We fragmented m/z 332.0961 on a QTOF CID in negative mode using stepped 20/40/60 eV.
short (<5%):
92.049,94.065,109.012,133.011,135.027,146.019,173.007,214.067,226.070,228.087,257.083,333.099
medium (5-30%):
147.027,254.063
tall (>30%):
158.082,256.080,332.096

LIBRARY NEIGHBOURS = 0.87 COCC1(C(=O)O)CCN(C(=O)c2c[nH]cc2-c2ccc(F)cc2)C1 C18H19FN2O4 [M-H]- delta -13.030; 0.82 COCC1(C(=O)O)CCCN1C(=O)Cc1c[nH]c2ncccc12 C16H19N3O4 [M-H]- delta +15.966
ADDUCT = [M-H]-
FORMULA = C17H19NO4S
SMILES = COCC1(C(=O)O)CCN(C(=O)Cc2csc3ccccc23)C1
